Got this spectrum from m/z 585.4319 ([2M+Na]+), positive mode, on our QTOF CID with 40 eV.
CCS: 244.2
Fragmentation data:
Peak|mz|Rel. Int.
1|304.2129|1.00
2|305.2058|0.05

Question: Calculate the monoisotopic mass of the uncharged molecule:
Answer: 281.2216
Question: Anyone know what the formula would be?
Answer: C14H27N5O
Question: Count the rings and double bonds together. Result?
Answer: 4
